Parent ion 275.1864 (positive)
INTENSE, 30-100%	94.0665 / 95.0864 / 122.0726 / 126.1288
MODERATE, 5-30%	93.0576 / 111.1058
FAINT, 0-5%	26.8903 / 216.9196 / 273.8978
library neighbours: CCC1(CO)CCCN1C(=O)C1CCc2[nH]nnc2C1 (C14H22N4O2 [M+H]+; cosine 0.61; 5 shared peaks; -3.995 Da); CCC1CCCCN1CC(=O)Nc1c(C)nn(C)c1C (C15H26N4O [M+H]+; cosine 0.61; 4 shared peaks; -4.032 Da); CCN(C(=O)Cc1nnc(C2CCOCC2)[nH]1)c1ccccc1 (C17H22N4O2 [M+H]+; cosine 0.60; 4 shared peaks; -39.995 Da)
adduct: [M+H-CH3OH]+
formula: C16H26N4O2
fragments: 126.1288 C8H16N+; 122.0726 C6H8N3+; 111.1058 C7H13N+; 95.0864 C7H11+; 94.0665 C6H8N+; 93.0576 C6H7N+
smiles: COC1(C)CC(N(C)C(=O)C2CCc3[nH]nnc3C2)C1(C)C
name: N-(3-methoxy-2,2,3-trimethylcyclobutyl)-N-methyl-4,5,6,7-tetrahydro-1H-1,2,3-benzotriazole-5-carboxamide
instrument: Bruker timsTOF Pro 2
collision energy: 40 eV
ccs: 167.8
